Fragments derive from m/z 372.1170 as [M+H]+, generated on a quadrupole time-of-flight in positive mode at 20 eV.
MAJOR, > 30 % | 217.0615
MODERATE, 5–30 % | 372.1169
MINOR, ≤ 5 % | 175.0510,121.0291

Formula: C16H16F3N3O4
Precursor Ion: C16H17F3N3O4+
Smiles: N1(C(=O)c2ccccc2OCc2noc(C)n2)CCC(O)(C(F)(F)F)C1
